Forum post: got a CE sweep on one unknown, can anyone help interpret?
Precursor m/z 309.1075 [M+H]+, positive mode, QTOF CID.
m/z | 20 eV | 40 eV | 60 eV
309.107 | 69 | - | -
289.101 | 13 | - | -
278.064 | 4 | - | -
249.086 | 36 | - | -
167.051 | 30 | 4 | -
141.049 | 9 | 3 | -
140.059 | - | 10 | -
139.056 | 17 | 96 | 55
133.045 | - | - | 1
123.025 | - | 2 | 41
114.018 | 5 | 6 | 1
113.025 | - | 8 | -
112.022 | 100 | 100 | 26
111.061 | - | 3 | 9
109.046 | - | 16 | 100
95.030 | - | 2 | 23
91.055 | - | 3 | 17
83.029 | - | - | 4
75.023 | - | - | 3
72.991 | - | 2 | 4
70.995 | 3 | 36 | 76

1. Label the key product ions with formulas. 289.101 C15H17N2O2S+, 249.086 C13H14FN2S+, 167.051 C9H8FO2+, 139.056 C8H8FO+, 109.046 C7H6F+, 95.030 C6H4F+
2. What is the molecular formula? C15H17FN2O2S
3. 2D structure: C(c1csc(C)n1)N(C)C(C(=O)OC)c1ccc(F)cc1
